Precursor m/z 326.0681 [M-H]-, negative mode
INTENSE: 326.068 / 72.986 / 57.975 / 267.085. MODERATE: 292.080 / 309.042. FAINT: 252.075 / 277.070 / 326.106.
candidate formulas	C15H13ClF3N3 (+1.1 ppm), C13H12F3N5S (-3.6 ppm), C9H14F5NO6 (+3.8 ppm); 33 CHNOPSFCl formulas within 5 ppm
formula	C13H12F3N5S
fragments	309.042 C13H8F3N4S-, 267.085 C12H10F3N4-, 72.986 CHN2S-, 57.975 CNS-
rdbe	9
smiles	Cc1cccc(-c2cc(C(F)(F)F)nc(NNC(N)=S)n2)c1
instrument	Orbitrap ID-X
collision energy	20% (normalized)
